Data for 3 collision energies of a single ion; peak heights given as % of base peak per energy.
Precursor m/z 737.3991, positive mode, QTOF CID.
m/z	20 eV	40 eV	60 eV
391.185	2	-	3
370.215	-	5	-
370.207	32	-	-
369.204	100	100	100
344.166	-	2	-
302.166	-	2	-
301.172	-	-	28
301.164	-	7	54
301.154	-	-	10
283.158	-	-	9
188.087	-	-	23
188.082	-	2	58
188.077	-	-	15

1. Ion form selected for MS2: [2M+H]+
2. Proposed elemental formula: C19H24N6O2
3. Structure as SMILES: CN(C)c1nc2cc(C(=O)NC3CC(Cn4ccnc4)CC3O)ccc2[nH]1
